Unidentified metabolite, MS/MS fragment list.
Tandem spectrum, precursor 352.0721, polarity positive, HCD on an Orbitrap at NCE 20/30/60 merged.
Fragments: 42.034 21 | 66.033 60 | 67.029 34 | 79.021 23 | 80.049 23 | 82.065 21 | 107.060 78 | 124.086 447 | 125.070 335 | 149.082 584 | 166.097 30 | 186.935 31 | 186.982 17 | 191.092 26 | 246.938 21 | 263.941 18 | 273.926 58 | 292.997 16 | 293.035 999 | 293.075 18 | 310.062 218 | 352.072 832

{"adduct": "[M+H]+", "neutral_mass": "351.0654", "formula": "C15H15Cl2N5O", "rdbe": "10", "groups": "aniline nitrogen, guanidine, benzene ring, pyrimidine, aryl chloride", "smiles": "N(C(C)=O)=C(Nc1nc(C)cc(C)n1)Nc1ccc(Cl)cc1Cl"}
